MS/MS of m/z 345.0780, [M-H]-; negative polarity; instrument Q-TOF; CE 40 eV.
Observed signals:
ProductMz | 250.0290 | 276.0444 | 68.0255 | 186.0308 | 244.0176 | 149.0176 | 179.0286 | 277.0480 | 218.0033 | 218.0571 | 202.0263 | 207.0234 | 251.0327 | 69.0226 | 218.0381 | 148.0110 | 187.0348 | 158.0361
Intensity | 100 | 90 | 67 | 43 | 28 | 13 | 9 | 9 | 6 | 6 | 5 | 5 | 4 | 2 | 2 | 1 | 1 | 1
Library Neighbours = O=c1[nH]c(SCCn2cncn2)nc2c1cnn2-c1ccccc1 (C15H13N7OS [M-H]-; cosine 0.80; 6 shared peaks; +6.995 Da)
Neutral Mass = 346.0848
Candidate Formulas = C14H14N6O3S (+1.3 ppm), C9H9F3N10O2 (-2.7 ppm), C11H16Cl2N8O (+8.3 ppm), C18H16ClFN2O2 (-9.1 ppm), C12H24Cl2N2O3S (-9.2 ppm); 108 CHNOPSFCl formulas within 10 ppm
Formula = C14H14N6O3S
Fragments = 276.0444 C12H10N3O3S-; 250.0290 C10H8N3O3S-; 244.0176 C11H6N3O2S-; 218.0571 C10H8N3O3-; 218.0033 C9H4N3O2S-; 202.0263 C9H4N3O3-; 186.0308 C9H4N3O2-; 68.0255 C2H2N3-
Rdbe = 11
Smiles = COC(=O)c1cc(C)nc2nc(SCCn3cncn3)[nH]c(=O)c12
Name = methyl 7-methyl-4-oxo-2-{[2-(1H-1,2,4-triazol-1-yl)ethyl]sulfanyl}-3H,4H-pyrido[2,3-d]pyrimidine-5-carboxylate
